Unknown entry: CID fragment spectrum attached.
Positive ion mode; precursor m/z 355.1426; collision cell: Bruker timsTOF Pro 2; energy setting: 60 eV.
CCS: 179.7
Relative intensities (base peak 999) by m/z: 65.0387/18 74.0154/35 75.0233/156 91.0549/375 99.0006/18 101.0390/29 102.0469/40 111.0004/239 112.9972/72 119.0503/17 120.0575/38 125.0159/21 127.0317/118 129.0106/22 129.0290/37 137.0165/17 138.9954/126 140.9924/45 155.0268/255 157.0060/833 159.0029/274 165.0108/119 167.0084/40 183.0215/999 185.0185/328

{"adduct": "[M+H]+", "formula": "C17H23ClN2O4", "groups": "amide, alcohol, tertiary amine, benzene ring, piperidine, aryl chloride", "smiles": "CNC(=O)CC1(O)CCCN(Cc2cc3c(cc2Cl)OCCO3)C1"}
